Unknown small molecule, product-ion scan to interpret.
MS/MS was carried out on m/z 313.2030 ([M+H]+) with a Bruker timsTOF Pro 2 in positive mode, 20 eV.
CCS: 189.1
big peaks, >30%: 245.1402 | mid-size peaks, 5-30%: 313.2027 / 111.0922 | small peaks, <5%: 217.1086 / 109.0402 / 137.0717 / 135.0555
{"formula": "C18H24N4O", "smiles": "CCn1nc(C)cc1C(=O)Nc1cccc(NC2CCCC2)c1", "name": "N-[3-(cyclopentylamino)phenyl]-1-ethyl-3-methyl-1H-pyrazole-5-carboxamide"}
